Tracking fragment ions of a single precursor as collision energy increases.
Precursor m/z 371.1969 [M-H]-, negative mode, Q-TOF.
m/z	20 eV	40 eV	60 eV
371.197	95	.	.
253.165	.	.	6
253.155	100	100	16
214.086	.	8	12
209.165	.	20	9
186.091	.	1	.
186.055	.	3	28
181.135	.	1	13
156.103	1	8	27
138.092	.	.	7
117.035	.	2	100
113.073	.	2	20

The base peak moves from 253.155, C13H21N2O3-, at the lowest energy to 117.035, C8H5O-, at the highest.
1. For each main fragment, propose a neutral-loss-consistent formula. 253.155 C13H21N2O3-, 214.086 C13H12NO2-, 209.165 C12H21N2O-, 186.055 C11H8NO2-, 181.135 C10H17N2O-, 156.103 C8H14NO2-, 117.035 C8H5O-, 113.073 C5H9N2O-
2. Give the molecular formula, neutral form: C21H28N2O4
3. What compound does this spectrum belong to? 3-{1-[1-(2-phenylacetyl)pyrrolidine-2-carbonyl]piperidin-3-yl}propanoic acid
4. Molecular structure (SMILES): O=C(O)CCC1CCCN(C(=O)C2CCCN2C(=O)Cc2ccccc2)C1
